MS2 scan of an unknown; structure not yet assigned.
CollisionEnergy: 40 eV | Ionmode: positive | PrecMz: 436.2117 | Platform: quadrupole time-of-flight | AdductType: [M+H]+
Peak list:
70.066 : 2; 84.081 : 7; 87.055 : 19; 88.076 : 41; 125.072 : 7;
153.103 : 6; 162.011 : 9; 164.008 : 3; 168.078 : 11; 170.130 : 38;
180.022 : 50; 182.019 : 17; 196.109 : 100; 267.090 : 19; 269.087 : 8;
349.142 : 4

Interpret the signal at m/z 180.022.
C9H7ClNO+
Give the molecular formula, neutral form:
C21H30ClN5O3
What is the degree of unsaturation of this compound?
9
Structure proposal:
O=C(NCC(c1ccc(Cl)cc1)N1CCOCC1)N1CCC(N2CCNC2=O)CC1
